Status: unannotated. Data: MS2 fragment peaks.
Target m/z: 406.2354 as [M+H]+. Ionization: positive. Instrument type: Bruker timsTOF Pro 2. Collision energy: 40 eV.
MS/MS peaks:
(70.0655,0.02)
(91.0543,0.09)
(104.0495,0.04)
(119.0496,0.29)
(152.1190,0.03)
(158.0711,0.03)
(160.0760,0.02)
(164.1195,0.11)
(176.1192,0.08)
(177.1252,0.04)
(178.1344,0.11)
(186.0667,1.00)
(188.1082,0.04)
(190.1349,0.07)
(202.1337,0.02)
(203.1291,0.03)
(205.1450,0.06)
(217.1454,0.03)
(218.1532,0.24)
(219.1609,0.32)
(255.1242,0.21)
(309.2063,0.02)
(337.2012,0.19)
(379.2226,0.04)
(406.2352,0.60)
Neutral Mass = 405.2277
Fragments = 337.2012 C20H25N4O+, 255.1242 C14H15N4O+, 219.1609 C12H19N4+, 186.0667 C10H8N3O+, 119.0496 C8H7O+
Formula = C22H27N7O
Smiles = Cc1cc(N2CCN(C(=O)c3ccc(Cn4cncn4)cc3)CC2)nc(C(C)C)n1
Name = 4-methyl-2-(propan-2-yl)-6-(4-{4-[(1H-1,2,4-triazol-1-yl)methyl]benzoyl}piperazin-1-yl)pyrimidine
